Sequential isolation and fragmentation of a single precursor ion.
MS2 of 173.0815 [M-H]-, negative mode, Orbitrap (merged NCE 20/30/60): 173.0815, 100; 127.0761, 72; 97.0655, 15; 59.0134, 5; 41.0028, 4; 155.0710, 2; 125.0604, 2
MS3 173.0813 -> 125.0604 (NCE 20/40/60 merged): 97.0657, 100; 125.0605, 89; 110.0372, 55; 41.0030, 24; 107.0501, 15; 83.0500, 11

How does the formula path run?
C8H13O4- -(CH4O2)-> C7H9O2-
formula	C8H14O4
smiles	CC(O)(C(=O)O)C1CCOCC1
name	2-hydroxy-2-(oxan-4-yl)propanoic acid
